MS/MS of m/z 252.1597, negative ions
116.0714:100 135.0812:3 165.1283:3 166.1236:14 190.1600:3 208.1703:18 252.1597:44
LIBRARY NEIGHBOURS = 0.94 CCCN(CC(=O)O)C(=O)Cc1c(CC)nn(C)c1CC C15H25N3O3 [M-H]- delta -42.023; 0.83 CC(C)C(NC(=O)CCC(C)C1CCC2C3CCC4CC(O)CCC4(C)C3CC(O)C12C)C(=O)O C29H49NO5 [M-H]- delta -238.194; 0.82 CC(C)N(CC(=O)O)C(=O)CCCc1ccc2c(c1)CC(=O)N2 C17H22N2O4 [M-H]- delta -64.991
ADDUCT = [M-H]-
CANDIDATE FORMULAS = C9H24ClN5O (+0.2 ppm), C8H24N5O2P (+0.8 ppm), C14H23NO3 (-3.2 ppm); 5 CHNOPSFCl formulas within 5 ppm
FORMULA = C14H23NO3
FRAGMENTS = 208.1703 C13H22NO-; 166.1236 C10H16NO-; 116.0714 C5H10NO2-
NEUTRAL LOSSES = CO2 (carbon dioxide) to 208.1703
SMILES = CCC(C(=O)O)N(C)C(=O)CC1CC2CCC1C2
INSTRUMENT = Orbitrap ID-X, MSn scans merged into one pseudo-MS2
COLLISION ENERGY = merged NCE 20/30/40/60
